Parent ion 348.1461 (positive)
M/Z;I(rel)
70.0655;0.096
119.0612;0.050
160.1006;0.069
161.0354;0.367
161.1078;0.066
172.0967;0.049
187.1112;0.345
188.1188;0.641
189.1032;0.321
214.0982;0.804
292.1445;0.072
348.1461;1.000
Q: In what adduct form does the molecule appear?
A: [M+H]+
Q: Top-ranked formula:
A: C19H17N5O2
Q: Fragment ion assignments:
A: 214.0982 C12H12N3O+, 188.1188 C11H14N3+, 161.0354 C8H5N2O2+
Q: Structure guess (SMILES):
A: n1(-c2ccc(NC(=O)c3cn[nH]c3-c3ccco3)cc2)cnc(C)c1C
Q: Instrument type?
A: Bruker timsTOF Pro 2
Q: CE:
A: 40 eV
Q: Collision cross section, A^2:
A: 191.7
